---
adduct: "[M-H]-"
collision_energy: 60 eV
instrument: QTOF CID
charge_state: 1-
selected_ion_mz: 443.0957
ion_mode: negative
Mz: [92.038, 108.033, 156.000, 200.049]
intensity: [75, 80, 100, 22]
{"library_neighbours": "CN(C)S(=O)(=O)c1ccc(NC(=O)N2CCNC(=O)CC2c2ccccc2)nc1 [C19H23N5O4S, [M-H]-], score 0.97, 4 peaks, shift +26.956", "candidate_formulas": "C21H21ClN4O3S (+1.5 ppm), C14H24ClF3O10 (+4.4 ppm), C13H22FN4O10P (-6.3 ppm), C13H28ClF2N2O6PS (-7.3 ppm); 330 CHNOPSFCl formulas within 10 ppm", "formula": "C21H21ClN4O3S", "fragments": "200.049 C7H10N3O2S-; 92.038 C5H4N2-", "smiles": "CN(C)S(=O)(=O)c1ccc(NC(=O)NC(c2ccccc2)c2cccc(Cl)c2)nc1"}
